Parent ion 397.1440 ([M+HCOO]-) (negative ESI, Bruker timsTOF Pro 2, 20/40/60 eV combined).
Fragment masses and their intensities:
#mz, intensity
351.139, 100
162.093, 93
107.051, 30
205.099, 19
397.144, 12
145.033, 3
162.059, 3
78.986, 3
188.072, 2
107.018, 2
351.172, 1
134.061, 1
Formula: C17H24N2O4S
Name: 3-(6-methyl-1,1-dioxo-1lambda6-thian-3-yl)-1-[(4R)-8-methyl-3,4-dihydro-2H-1-benzopyran-4-yl]urea
Smiles: Cc1cccc2c1OCCC2NC(=O)NC1CCC(C)S(=O)(=O)C1
